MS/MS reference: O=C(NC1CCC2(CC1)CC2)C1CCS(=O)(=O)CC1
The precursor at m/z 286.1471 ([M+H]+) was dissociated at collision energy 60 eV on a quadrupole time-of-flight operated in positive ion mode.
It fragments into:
mz <- c(65.039, 67.054, 77.038, 79.054, 81.070, 91.054, 109.102, 133.032)
int <- c(0.250, 1.000, 0.096, 0.183, 0.304, 0.067, 0.114, 0.077)
ann <- c("C5H5+", "C5H7+", "C6H5+", "C6H7+", "C6H9+", "C7H7+", "C8H13+", "C5H9O2S+")
Ion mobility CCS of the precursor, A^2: 163.9
